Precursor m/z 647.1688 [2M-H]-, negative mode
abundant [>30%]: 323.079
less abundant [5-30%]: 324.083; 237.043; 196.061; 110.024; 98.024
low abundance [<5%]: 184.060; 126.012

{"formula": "C15H17ClN2O4", "fragments": "323.079 C15H16ClN2O4-; 196.061 C9H10NO4-; 126.012 C6H5ClN-; 110.024 C5H4NO2-; 98.024 C4H4NO2-", "smiles": "CC(CNC(=O)C1CC(=O)N(c2ccccc2Cl)C1)C(=O)O", "instrument": "Bruker timsTOF Pro 2", "collision_energy": "stepped 20/40/60 eV", "ccs": "238.0"}
